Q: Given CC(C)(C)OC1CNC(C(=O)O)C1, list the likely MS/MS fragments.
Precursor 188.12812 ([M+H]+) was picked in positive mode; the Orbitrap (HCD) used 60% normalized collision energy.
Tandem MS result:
HIGH, over 30%	57.06966 [C4H9+]	68.04919 [C4H6N+]	86.05977 [C4H8NO+]
MID, 5 to 30%	41.03847 [C3H5+]	58.06492 [C3H8N+]	115.05404
LOW, up to 5%	116.04928
